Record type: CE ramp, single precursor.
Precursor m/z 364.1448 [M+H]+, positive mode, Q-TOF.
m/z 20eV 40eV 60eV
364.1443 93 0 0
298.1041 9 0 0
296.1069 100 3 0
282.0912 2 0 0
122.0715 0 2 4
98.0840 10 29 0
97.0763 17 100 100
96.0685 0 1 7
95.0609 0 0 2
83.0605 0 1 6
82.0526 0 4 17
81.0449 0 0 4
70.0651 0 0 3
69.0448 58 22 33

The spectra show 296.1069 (C13H18N3O3S+) as the strongest signal at low energy, with 97.0763 (C5H9N2+) taking its place at high energy.
- Label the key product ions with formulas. 296.1069 C13H18N3O3S+; 98.0840 C5H10N2+; 97.0763 C5H9N2+; 82.0526 C4H6N2+; 69.0448 C3H5N2+
- Neutral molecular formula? C16H21N5O3S
- Structure, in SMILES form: CNC(=O)c1ccc(S(=O)(=O)N2CCN(C)C(c3ncc[nH]3)C2)cc1
